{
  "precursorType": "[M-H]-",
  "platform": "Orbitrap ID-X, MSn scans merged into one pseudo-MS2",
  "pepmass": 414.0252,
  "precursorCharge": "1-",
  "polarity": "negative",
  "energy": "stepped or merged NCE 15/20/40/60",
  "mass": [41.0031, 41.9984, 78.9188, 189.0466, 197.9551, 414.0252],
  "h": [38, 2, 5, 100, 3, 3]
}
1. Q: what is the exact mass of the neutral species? 415.0332
2. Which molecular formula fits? C19H15BrFN3O2
3. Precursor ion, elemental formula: C19H14BrFN3O2-
4. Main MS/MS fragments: 189.0466 C10H6FN2O-, 78.9188 Br-, 41.0031 C2HO-
5. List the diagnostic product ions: 78.9188 = bromide; 41.9984 = cyanate
6. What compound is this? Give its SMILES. O=C(NCCn1nc(-c2ccc(F)cc2)ccc1=O)c1cccc(Br)c1
